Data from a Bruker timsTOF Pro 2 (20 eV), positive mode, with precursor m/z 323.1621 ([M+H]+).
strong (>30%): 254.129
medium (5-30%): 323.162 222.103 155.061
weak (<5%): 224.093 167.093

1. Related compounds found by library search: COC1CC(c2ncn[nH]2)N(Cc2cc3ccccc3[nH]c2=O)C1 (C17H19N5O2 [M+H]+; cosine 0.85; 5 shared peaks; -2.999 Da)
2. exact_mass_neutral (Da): 322.1542
3. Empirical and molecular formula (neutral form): C17H18N6O
4. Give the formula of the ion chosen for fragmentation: C17H19N6O+
5. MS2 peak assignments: 254.129 C15H16N3O+; 222.103 C14H12N3+; 155.061 C10H7N2+
6. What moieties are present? methoxy; tertiary amine; nitrile; pyridine; pyrrolidine
7. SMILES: N#Cc1c(CN2CC(OC)CC2c2ncn[nH]2)cn2ccccc12
